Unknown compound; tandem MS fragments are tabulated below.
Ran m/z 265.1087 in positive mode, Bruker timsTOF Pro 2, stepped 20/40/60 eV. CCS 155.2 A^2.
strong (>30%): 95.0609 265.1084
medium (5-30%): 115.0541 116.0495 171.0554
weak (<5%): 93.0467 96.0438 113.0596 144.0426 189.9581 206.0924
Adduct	[M+H]+
Neutral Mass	264.1011
Precursor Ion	C15H13N4O+
Fragments	171.0554 C10H7N2O+, 95.0609 C5H7N2+, 93.0467 C5H5N2+
Formula	C15H12N4O
Rdbe	12
Groups	amide, benzene ring, pyridine, pyrazole
Smiles	O=C(Nc1ccncc1)c1c[nH]nc1-c1ccccc1
Name	3-phenyl-N-(pyridin-4-yl)-1H-pyrazole-4-carboxamide
